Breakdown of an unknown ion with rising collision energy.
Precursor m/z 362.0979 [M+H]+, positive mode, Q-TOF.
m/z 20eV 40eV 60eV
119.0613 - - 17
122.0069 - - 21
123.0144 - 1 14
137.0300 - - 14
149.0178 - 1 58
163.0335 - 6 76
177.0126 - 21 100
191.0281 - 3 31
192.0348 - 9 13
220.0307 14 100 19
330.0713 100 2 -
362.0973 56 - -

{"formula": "C17H16FN3O3S", "smiles": "COCc1nc(OC)c2c(C)c(C(=O)Nc3ccc(F)cc3)sc2n1"}
